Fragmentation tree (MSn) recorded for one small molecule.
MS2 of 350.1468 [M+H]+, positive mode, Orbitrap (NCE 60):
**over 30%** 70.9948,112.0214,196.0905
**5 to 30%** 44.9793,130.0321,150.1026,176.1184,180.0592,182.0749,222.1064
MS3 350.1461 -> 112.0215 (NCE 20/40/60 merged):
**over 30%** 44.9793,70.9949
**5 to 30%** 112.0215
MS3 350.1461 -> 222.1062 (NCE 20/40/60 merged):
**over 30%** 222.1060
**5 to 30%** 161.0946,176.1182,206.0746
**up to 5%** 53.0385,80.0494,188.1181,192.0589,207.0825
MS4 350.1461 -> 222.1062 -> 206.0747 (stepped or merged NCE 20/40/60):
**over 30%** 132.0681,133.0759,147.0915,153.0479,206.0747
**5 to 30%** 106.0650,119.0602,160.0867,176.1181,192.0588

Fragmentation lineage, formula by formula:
C16H24N5S2+ -(C11H18N4S)-> C5H6NS+
C16H24N5S2+ -(C5H8N2S)-> C11H16N3S+ -(CH4)-> C10H12N3S+
Question: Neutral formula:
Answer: C16H23N5S2
Question: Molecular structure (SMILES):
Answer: CCc1cc(N2CCN(Cc3csc(C)n3)CC2)nc(SC)n1
Question: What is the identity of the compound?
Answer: 4-ethyl-6-{4-[(2-methyl-1,3-thiazol-4-yl)methyl]piperazin-1-yl}-2-(methylsulfanyl)pyrimidine
